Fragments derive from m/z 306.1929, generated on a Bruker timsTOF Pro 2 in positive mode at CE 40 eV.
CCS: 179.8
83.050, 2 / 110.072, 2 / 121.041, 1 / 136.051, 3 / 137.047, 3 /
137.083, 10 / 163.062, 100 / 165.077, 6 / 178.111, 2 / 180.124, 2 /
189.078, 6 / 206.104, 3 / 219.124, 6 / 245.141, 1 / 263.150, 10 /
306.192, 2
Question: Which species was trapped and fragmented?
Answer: [M+H]+
Question: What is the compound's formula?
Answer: C15H23N5O2
Question: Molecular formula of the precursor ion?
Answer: C15H24N5O2+
Question: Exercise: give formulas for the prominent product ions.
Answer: 263.150 C13H19N4O2+, 219.124 C11H15N4O+, 206.104 C9H12N5O+, 189.078 C9H9N4O+, 165.077 C7H9N4O+, 163.062 C7H7N4O+, 137.083 C6H9N4+
Question: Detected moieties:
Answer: amide, secondary amine, piperazine, pyrimidine
Question: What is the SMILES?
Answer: CC1CC(C(=O)Nc2cnc(N3CCNCC3)nc2)C(C)O1
